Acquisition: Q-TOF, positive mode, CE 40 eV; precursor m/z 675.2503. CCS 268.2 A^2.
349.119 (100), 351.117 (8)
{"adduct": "[2M+Na]+", "formula": "C15H22N2O4S"}
